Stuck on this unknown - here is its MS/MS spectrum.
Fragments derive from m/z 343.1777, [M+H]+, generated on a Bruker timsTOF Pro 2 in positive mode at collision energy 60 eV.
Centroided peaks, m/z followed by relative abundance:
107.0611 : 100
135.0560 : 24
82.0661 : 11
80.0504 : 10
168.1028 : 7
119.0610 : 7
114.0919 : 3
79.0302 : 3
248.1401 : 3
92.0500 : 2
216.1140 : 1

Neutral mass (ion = [M+H]+): 343.1777 - 1.0073 = 342.1704 Da.
The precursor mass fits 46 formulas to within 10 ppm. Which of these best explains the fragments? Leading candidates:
C16H27N2O4P -1.2 ppm, 100%
C11H22N10OS +1.6 ppm, 100%
C18H22N4O3 +3.6 ppm, 100%
Parsimony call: C18H22N4O3 (+3.6 ppm, RDBE 10) beats C16H27N2O4P, which covers the fragments equally but needs more heteroatom kinds.
Formulas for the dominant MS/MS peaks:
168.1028 C9H14NO2+, loss of C9H9N3O
135.0560 C7H7N2O+, loss of C11H16N2O2
107.0611 C6H7N2+, loss of C12H16N2O3
82.0661 C5H8N+, loss of C13H15N3O3
80.0504 C5H6N+, loss of C13H17N3O3
For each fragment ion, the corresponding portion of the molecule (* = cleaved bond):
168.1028 *CCC(=O)N1CC(OC)CC1C*
135.0560 *C(=O)CCc1ccncn1
107.0611 *CCc1ccncn1
80.0504 *c1cccnc1
Structure: c1(OCC2CC(OC)CN2C(=O)CCc2ccncn2)cccnc1 (C18H22N4O3).
